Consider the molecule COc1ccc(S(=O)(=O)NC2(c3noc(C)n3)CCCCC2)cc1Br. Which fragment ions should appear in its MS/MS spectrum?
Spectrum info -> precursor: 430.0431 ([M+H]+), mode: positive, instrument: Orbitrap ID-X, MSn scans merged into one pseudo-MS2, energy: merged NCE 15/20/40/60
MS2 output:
41.039	4	C3H5+
43.018	35
53.039	9	C4H5+
57.045	4	C2H5N2+
77.039	2	C6H5+
79.054	32	C6H7+
81.070	63	C6H9+
95.049	3
95.060	3	C5H7N2+
106.065	5
123.092	73	C7H11N2+
165.102	100	C9H13N2O+
